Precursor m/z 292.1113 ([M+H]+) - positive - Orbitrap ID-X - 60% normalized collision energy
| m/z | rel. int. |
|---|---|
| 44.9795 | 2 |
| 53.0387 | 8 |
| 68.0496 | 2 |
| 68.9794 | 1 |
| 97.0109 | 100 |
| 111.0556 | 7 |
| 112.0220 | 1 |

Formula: C14H17N3O2S
Smiles: COc1nccc(C(=O)N(Cc2cccs2)C(C)C)n1
